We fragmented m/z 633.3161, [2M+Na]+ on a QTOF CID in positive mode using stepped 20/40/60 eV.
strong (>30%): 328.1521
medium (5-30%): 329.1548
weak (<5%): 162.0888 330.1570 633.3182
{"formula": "C17H23NO4", "fragments": "328.1521 C17H23NNaO4+, 162.0888 C8H13NNaO+", "groups": "carboxylic acid; amide; methoxy; benzene ring; piperidine", "smiles": "COC(C(=O)N1CCCCC1CCC(=O)O)c1ccccc1", "name": "3-{1-[(2R)-2-methoxy-2-phenylacetyl]piperidin-2-yl}propanoic acid"}
